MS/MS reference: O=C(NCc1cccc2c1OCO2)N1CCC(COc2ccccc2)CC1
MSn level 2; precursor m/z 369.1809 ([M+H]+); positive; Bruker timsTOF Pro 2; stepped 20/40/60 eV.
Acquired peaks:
big peaks (30-100%): 135.045,192.139,218.118,369.182
mid-size peaks (5-30%): 77.039,79.055,98.097,107.050
small peaks (0-5%): 81.071,105.034,124.076,133.065,247.145
